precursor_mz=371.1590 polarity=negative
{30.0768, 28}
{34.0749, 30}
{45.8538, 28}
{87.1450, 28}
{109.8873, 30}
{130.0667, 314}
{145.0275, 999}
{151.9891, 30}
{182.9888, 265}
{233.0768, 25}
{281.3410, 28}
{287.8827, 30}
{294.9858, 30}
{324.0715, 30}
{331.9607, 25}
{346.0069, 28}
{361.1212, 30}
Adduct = [M-H]-
Candidate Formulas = C18H23F3N2O3 (+0.5 ppm), C24H21FN2O (+6.7 ppm), C16H22F6N2O (+7.1 ppm), C17H25FN2O6 (-9.1 ppm); 80 CHNOPSFCl formulas within 10 ppm
Formula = C18H23F3N2O3
Fragments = 145.0275 C7H4F3-
Groups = amide; benzene ring; trifluoromethyl
Smiles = CC(C)C1CC(NC(=O)CNC(=O)c2ccc(C(F)(F)F)cc2)CCO1
Instrument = Bruker timsTOF Pro 2
Collision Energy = 60 eV
Ccs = 192.9
